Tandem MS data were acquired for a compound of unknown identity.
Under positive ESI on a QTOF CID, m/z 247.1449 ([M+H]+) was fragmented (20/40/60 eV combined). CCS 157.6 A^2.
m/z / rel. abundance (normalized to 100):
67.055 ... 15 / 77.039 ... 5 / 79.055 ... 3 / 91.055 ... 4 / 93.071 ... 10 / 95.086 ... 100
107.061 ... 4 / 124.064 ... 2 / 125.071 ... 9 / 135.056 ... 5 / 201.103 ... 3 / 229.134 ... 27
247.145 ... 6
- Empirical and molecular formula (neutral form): C14H18N2O2
- What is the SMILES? C=CCC1(C(=O)Nc2ccc(C)nc2O)CCC1
